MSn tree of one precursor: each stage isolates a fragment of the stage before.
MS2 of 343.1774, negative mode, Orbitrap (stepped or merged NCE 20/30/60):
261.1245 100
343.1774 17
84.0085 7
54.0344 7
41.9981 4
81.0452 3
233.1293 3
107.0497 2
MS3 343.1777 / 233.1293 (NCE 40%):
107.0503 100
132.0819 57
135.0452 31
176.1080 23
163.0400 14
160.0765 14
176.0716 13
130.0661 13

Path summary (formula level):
C18H23N4O3-, minus C5H6N2O gives C13H17N2O2-
Give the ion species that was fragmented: [M-H]-
Formula: C18H24N4O3
Q: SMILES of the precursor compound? Cc1cc(C(=O)NCC(O)c2ccnn2C)ccc1N1CCOCC1
